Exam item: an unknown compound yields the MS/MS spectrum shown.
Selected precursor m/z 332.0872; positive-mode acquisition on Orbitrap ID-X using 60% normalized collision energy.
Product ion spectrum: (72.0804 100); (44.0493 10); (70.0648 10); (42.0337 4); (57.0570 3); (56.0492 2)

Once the [M+H]+ adduct is accounted for, M = 332.0872 - 1.0073 = 331.0799 Da.
Mass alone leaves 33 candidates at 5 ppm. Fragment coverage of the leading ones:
C11H17F4N3S2 -0.2 ppm, 100%
C18H18ClNOS +0.5 ppm, 100%
C24H10FN +0.6 ppm, 100%
C16H11F6N +1.1 ppm, 100%
C15H13N3O6 -1.5 ppm, 100%
Tied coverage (C18H18ClNOS / C24H10FN). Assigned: C18H18ClNOS | +0.5 ppm | RDBE 10
Sub-formulas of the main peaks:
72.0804 C4H10N+, loss of C14H9ClOS
70.0648 C4H8N+, loss of C14H11ClOS
57.0570 C3H7N+, loss of C15H12ClOS
44.0493 C2H6N+, loss of C16H13ClOS
42.0337 C2H4N+, loss of C16H15ClOS
Putative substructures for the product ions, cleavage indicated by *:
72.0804 *CCN(C)C
70.0648 *CCN(C)C
57.0570 *CN(C)C
Hit: zotepine, C18H18ClNOS, CN(C)CCOC1=Cc2ccccc2Sc2ccc(Cl)cc21
Q: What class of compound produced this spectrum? Dibenzothiepins
